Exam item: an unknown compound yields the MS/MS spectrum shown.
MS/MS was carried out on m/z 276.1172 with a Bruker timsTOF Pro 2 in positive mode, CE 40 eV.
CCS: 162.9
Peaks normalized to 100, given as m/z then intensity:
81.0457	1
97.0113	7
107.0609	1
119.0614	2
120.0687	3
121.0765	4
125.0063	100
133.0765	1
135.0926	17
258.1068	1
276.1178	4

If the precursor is [M+H]+, then M = 276.1172 - 1.0073 = 275.1099 Da.
Q: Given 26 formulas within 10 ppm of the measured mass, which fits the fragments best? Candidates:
C9H20F2NO4P +0.4 ppm, 100%
C11H18FN3O2S -1.6 ppm, 100%
C14H17N3OS +2.5 ppm, 100%
C12H22NO2PS -3.5 ppm, 100%
C11H15F2N3O3 +6.5 ppm, 100%
C11H15F2N3O3 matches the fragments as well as C14H17N3OS; still, the formula is C14H17N3OS (+2.5 ppm, RDBE 8).
My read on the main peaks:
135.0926 C8H11N2+, loss of C6H7NOS
125.0063 C6H5OS+, loss of C8H13N3
121.0765 C7H9N2+, loss of C7H9NOS
97.0113 C5H5S+, loss of C9H13N3O
Verdict: N-({5H,6H,7H,8H-imidazo[1,2-a]pyridin-7-yl}methyl)-4-methylthiophene-3-carboxamide, formula C14H17N3OS, SMILES O=C(NCC1CCn2ccnc2C1)c1cscc1C.
